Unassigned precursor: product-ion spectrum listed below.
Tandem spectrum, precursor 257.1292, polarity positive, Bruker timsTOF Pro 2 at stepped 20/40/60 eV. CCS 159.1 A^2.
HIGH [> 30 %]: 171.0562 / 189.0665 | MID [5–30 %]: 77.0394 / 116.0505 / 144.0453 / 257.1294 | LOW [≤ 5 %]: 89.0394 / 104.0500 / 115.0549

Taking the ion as [M+H]+, the neutral mass is 257.1292 - 1.0073 = 256.1219 Da.
There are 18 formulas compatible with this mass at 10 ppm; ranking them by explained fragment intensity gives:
C15H16N2O2 +2.9 ppm, 100%
C8H13FN8O +8.9 ppm, 100%
C10H17ClN6 +6.3 ppm, 95%
C7H20N4O4S +5.5 ppm, 89%
Equal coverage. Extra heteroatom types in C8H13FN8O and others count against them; C15H16N2O2 stands (+2.9 ppm, RDBE 9).
Proposed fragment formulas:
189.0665 C10H9N2O2+, loss of C5H8
171.0562 C10H7N2O+, loss of C5H10O
144.0453 C9H6NO+, loss of C6H11NO
116.0505 C8H6N+, loss of C7H11NO2
77.0394 C6H5+, loss of C9H12N2O2; phenyl
Hence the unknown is C1CCCC1n1ncc(C(=O)O)c1-c1ccccc1, corresponding to C15H16N2O2.
